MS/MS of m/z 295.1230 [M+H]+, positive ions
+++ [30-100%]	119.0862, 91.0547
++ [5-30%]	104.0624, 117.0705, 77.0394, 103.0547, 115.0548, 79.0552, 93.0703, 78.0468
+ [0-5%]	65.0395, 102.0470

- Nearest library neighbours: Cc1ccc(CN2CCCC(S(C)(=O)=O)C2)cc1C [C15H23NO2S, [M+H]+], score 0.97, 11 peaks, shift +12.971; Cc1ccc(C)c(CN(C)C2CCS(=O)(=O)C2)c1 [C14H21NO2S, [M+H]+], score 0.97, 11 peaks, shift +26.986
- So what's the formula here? C13H18N4O2S
- Detected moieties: sulfone, benzene ring
- In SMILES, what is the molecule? Cc1ccc(CS(=O)(=O)C(C)c2nnnn2C)cc1C
- Instrument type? Bruker timsTOF Pro 2
- Which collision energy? 60 eV
- CCS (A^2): 159.0
